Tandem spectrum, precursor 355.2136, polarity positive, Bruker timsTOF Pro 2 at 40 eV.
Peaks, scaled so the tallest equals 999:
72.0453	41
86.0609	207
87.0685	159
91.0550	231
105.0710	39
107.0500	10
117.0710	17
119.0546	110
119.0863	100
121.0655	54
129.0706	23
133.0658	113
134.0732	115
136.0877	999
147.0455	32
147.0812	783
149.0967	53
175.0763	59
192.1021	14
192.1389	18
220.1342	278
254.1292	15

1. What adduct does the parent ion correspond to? [M+H]+
2. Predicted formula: C20H26N4O2
3. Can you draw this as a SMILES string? CCC(Nc1ccnc(C2CC2)n1)c1ccccc1OCC(=O)N(C)C
